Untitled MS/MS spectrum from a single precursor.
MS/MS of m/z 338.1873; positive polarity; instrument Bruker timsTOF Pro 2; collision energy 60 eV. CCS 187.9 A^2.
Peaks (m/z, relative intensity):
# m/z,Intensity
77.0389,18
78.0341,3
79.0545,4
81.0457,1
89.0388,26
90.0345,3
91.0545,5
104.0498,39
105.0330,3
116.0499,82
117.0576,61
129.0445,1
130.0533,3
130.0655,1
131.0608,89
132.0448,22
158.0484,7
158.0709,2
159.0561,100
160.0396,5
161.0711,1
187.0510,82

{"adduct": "[M+H]+", "neutral_mass": "337.1790", "precursor_ion": "C20H24N3O2+", "fragments": "187.0510 C10H7N2O2+; 159.0561 C9H7N2O+; 131.0608 C8H7N2+; 117.0576 C8H7N+; 116.0499 C8H6N+", "formula": "C20H23N3O2", "smiles": "O=C(c1ccc(-n2cc[nH]c2=O)cc1)N1CC(C2CC2)CC1C1CC1"}
